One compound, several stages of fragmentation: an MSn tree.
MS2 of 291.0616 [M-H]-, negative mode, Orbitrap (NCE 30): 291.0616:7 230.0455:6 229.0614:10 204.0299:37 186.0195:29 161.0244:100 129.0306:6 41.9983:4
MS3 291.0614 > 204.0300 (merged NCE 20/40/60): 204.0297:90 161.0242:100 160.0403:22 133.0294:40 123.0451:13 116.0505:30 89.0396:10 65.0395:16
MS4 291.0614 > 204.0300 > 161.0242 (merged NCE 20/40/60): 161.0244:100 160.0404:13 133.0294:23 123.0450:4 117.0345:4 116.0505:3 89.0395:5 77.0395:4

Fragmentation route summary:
C13H11N2O6- -(C3H5NO2)-> C10H6NO4- -(CHNO)-> C9H5O3-
Which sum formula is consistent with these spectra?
C13H12N2O6
Suggested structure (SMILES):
NC(CNC(=O)c1cc2ccc(O)cc2oc1=O)C(=O)O
Name:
HADA
